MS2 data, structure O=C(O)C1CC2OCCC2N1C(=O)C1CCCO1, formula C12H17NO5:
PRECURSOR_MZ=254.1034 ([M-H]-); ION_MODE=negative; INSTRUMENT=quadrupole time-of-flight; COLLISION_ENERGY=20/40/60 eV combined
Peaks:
**DOMINANT** 254.103 [C12H16NO5-]
**INTERMEDIATE** 132.082 [C9H10N-], 156.066 [C7H10NO3-], 162.092 [C10H12NO-], 180.103 [C10H14NO2-], 182.082 [C9H12NO3-], 192.103 [C11H14NO2-], 210.113 [C11H16NO3-]
**MINOR** 84.045 [C4H6NO-], 144.082 [C10H10N-], 150.092 [C9H12NO-], 152.071 [C8H10NO2-]
Ion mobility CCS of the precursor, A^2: 178.7
